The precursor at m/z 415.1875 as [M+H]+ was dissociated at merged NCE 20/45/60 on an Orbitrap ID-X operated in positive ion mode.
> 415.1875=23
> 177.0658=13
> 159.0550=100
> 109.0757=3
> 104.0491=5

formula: C23H22N6O2
precursor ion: C23H23N6O2+
fragments: 177.0658 C9H9N2O2+, 159.0550 C9H7N2O+, 104.0491 C7H6N+
rdbe: 16
groups: amide, benzene ring, imidazole, pyrazole
smiles: c1cccc2c1c(C(=O)Nc1ccc(NC(=O)c3cnc4n3CCC4)c(C)c1)nn2C
